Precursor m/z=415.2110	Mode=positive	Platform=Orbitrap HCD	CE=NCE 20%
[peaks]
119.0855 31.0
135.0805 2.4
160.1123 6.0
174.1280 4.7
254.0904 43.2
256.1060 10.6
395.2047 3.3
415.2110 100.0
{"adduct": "[M+H]+", "formula": "C23H25F3N4", "smiles": "FC(F)(F)c1c(CN2CCC(c3ccccc3)CC2)ccn2c(CC3CC3)nnc12"}
